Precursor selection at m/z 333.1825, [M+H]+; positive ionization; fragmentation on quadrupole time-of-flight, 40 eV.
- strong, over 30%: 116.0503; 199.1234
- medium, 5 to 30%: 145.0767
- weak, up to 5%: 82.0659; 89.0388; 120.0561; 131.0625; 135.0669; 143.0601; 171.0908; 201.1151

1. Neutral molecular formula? C19H20N6
2. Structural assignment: N#Cc1cccc(CN2CCC(Nc3ncnn4cccc34)CC2)c1
